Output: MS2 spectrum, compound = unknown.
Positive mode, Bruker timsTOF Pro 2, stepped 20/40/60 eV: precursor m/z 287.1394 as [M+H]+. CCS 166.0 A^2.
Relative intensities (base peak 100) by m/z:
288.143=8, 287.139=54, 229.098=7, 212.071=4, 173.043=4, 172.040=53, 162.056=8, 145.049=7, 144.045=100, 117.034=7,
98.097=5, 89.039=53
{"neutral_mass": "286.1317", "fragments": "229.098 C13H13N2O2+, 212.071 C13H10NO2+, 172.040 C10H6NO2+, 144.045 C9H6NO+, 98.097 C6H12N+", "formula": "C16H18N2O3", "groups": "amide, benzene ring, pyridine, morpholine", "smiles": "CC1CN(C(=O)c2cc3ccccc3c(=O)[nH]2)CC(C)O1"}
